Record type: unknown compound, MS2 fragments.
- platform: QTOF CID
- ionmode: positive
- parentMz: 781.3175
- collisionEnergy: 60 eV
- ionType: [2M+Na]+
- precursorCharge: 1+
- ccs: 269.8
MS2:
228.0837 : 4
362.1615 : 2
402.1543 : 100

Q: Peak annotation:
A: 402.1543 C20H21N5NaO3+
Q: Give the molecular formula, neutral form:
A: C20H21N5O3
Q: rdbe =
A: 13
Q: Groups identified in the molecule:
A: amide, benzene ring
Q: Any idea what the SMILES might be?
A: CCNC(=O)c1cccc(NC(=O)COc2ccc(-c3ncnn3C)cc2)c1
